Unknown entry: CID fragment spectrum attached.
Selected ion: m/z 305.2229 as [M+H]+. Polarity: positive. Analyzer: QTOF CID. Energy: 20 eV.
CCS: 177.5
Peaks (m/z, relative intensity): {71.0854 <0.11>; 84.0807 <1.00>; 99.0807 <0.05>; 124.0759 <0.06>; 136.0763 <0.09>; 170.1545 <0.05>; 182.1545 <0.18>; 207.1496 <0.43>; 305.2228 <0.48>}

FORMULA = C18H28N2O2
SMILES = CCC(CC)C(=O)N1CCC(Nc2cccc(OC)c2)CC1
